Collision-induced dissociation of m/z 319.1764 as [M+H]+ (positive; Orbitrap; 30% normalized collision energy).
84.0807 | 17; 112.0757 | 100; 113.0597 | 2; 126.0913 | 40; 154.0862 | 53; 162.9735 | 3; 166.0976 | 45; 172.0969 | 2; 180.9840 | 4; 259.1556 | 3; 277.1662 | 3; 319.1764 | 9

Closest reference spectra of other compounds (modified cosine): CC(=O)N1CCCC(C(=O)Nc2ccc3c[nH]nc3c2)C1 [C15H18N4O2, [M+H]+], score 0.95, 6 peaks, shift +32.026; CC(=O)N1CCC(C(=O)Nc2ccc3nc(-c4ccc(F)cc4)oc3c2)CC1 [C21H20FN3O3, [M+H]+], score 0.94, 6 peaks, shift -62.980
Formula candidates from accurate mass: C16H22N4O3 (-0.2 ppm), C8H24ClFN8O2 (-1.1 ppm), C11H23ClN8O (+2.5 ppm); 14 CHNOPSFCl formulas within 5 ppm
Determine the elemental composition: C16H22N4O3
Annotated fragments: 166.0976 C8H12N3O+, 154.0862 C8H12NO2+, 112.0757 C6H10NO+
Which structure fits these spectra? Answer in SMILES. CC(=O)N1CCCC(C(=O)Nc2cc(C(=O)N(C)C)ccn2)C1
